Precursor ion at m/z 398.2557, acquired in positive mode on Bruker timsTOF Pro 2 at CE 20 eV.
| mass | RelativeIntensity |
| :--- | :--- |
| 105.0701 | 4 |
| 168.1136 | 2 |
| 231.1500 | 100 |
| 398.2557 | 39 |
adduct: [M+H]+
candidate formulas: C22H31N5O2 (+1.6 ppm), C16H33F2N5O4 (-4.1 ppm), C27H31N3 (-8.5 ppm); 35 CHNOPSFCl formulas within 10 ppm
formula: C22H31N5O2
smiles: Cc1noc(C2CCN(C(=O)NC3CCN(Cc4ccccc4C)CC3)CC2)n1
